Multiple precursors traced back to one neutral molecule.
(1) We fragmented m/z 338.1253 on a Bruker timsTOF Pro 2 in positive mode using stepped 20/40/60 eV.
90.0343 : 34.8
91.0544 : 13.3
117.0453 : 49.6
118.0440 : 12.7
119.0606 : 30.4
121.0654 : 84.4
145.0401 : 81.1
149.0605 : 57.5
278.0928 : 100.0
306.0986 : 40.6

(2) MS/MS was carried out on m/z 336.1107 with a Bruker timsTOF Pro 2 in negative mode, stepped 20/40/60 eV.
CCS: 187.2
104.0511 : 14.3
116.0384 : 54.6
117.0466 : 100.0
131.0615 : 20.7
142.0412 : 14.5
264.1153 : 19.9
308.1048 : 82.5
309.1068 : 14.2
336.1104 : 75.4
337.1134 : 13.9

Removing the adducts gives 337.1180 from 338.1253 as [M+H]+; 337.1180 from 336.1107 as [M-H]-.
Formula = C17H15N5O3
Fragments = from the [M-H]- precursor, 104.0511 C7H6N-
Smiles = COC(=O)c1ccc(CNC(=O)c2cccc(-n3cnnn3)c2)cc1
